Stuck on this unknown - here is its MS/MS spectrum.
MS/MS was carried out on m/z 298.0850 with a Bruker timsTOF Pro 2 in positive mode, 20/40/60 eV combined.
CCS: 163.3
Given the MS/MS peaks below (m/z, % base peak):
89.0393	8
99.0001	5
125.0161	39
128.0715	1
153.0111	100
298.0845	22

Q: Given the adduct [M+H]+, what is the neutral mass? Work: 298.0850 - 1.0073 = 297.0777 Da.
Taking C14H16ClNO4 from the 46 candidates at 10 ppm (+3.2 ppm error, RDBE 7).
Annotated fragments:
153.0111 C8H6ClO+, loss of C6H11NO3
125.0161 C7H6Cl+, loss of C7H11NO4; chlorobenzyl
89.0393 C7H5+, loss of C7H12ClNO4
Bond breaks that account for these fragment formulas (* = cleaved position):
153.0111 *C(=O)c1cccc(C)c1Cl
125.0161 *c1cccc(C)c1Cl
89.0393 *c1cccc(C)c1*
Spectrum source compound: Cc1cccc(C(=O)N2CCC(O)(C(=O)O)CC2)c1Cl, C14H16ClNO4.
